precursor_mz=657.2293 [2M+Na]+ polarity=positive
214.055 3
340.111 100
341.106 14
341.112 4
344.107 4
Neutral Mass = 317.1198
Formula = C16H19N3O2S
Rdbe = 9
Instrument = Bruker timsTOF Pro 2
Collision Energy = 60 eV
Ccs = 272.4
